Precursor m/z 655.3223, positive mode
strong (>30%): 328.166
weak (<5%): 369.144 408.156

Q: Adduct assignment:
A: [2M+H]+
Q: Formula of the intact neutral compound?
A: C18H21N3O3
Q: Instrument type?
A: Bruker timsTOF Pro 2
Q: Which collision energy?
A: 20 eV
Q: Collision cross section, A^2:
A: 252.4
